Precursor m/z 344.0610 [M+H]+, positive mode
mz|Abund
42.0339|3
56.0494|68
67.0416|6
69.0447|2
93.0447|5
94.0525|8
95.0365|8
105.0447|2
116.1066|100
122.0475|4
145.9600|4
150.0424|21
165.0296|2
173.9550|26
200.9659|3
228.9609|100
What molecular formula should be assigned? C13H18BrN3O3
Neutral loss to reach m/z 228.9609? C6H13NO
What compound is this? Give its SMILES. CC(C)OC1CN(C(=O)Nc2cn(C)cc(Br)c2=O)C1
Which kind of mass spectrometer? Orbitrap ID-X, MSn scans merged into one pseudo-MS2
Collision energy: stepped or merged NCE 15/20/40/60
